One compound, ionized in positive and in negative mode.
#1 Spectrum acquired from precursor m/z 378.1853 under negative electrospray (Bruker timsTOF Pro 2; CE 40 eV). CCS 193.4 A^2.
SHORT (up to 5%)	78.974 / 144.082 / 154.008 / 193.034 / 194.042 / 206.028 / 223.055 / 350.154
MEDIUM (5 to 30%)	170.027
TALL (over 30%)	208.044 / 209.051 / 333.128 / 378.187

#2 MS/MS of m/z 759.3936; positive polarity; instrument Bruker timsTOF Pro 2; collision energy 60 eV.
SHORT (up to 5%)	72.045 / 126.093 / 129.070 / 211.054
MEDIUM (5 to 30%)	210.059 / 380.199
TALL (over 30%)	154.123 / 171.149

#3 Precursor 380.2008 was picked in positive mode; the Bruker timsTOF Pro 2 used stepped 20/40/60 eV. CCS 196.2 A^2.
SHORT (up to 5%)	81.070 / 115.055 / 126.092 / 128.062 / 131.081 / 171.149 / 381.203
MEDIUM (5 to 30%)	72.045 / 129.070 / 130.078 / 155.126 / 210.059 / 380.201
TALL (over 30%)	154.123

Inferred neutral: 379.1926 from 378.1853 as [M-H]-; 379.1932 from 759.3936 as [2M+H]+; 379.1935 from 380.2008 as [M+H]+
Q: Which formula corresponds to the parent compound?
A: C19H29N3O3S
Q: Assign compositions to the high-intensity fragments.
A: from the [M-H]- precursor, 333.128 C17H21N2O3S-; 209.051 C10H11NO2S-; 208.044 C10H10NO2S-; 170.027 C7H8NO2S-; 78.974 HNO2S-
Q: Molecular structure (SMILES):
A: CN(C)C(=O)C1CCCC(NC2CCCc3ccc(S(N)(=O)=O)cc32)C1
